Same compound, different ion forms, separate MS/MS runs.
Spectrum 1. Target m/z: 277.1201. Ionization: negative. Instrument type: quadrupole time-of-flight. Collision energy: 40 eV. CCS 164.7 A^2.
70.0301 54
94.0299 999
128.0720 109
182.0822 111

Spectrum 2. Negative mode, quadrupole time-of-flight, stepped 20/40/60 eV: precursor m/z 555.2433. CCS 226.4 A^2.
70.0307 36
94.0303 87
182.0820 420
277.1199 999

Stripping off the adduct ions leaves 278.1274 from 277.1201 as [M-H]-; 278.1253 from 555.2433 as [2M-H]-.
Question: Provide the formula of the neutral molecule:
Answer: C14H18N2O4
Question: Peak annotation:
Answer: from the [2M-H]- precursor, 277.1199 C14H17N2O4-; 182.0820 C9H12NO3-; 94.0303 C5H4NO-; 70.0307 C3H4NO-
Question: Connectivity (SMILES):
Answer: O=C(CCn1ccccc1=O)NC1CCCC1C(=O)O
